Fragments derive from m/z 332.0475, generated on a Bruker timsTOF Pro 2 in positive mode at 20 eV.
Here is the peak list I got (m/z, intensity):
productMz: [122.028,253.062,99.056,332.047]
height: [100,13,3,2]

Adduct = [M+H]+
Formula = C12H14ClN3O4S
Groups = methoxy; sulfonamide; benzene ring; aryl chloride
Smiles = COc1c(Cl)cccc1-c1noc(CN(C)S(C)(=O)=O)n1
